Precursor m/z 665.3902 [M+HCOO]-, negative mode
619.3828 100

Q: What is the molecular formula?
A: C35H56O9
Q: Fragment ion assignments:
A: 619.3828 C35H55O9-
Q: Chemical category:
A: Steroids and steroid derivatives / Steroidal glycosides
Q: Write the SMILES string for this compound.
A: C(CC=C(C)C(=O)O)C(C)C1CC(O)C2(C)C3CCC4C(C)(C)C(OC5OCC(O)C(O)C5O)CCC45CC35CC(O)C12C
Q: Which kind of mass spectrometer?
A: Orbitrap ID-X
Q: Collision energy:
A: NCE 15
